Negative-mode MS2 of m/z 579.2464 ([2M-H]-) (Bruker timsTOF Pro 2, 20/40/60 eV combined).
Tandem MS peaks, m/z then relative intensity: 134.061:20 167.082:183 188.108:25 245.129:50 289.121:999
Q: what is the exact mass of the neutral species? 290.1267. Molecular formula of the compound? C15H18N2O4. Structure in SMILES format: CNC(=O)C1CCCCN1C(=O)c1ccc(C(=O)O)cc1.
